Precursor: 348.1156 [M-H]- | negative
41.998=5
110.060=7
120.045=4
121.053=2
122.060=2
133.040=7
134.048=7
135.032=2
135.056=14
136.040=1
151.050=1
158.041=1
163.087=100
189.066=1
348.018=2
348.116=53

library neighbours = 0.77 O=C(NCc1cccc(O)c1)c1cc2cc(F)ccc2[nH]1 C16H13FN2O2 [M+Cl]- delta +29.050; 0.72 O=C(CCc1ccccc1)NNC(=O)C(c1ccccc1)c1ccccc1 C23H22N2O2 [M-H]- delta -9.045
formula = C17H17F2N3O3
diagnostic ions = 41.998 = cyanate
smiles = CC(C(=O)Nc1cccc(OC(F)F)c1)n1nc2c(cc1=O)CCC2
instrument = Orbitrap ID-X
collision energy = 20% (normalized)
